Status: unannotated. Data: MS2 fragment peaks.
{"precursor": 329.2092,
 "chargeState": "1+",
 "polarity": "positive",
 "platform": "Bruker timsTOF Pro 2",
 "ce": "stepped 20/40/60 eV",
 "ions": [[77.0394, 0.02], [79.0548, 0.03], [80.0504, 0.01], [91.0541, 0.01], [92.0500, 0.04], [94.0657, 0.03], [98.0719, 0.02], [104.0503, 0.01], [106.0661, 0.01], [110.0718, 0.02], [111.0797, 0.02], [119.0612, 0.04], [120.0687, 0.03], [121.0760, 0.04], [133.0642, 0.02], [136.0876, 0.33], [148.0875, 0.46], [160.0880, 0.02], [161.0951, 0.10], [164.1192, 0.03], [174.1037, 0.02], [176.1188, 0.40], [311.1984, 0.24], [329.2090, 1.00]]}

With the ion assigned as [M+H]+, the free molecule has mass 329.2092 - 1.0073 = 328.2019.
We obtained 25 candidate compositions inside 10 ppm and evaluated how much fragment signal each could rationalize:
C14H25FN6O2 -1.2 ppm, 100%
C17H24N6O +2.3 ppm, 100%
C15H29N4O2P -2.7 ppm, 98%
Parsimony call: C17H24N6O (+2.3 ppm, RDBE 9) beats C14H25FN6O2, which covers the fragments equally but needs more heteroatom kinds.
Assigned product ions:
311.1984 C17H23N6+, loss of water (H2O)
176.1188 C10H14N3+, loss of C7H11N3O
148.0875 C8H10N3+, loss of C9H15N3O
136.0876 C7H10N3+, loss of C10H15N3O
119.0612 C7H7N2+, loss of C10H18N4O
Substructures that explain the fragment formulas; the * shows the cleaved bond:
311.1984 *C1CC(c2nnc(CC)[nH]2)CC1CNc1cc2c(nn1)CCC2
148.0875 *CNc1cc2c(nn1)CCC2
136.0876 *Nc1cc2c(nn1)CCC2
119.0612 *c1cc2c(nn1)CCC2
So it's CCc1nnc(C2CC(O)C(CNc3cc4c(nn3)CCC4)C2)[nH]1, which fits C17H24N6O.
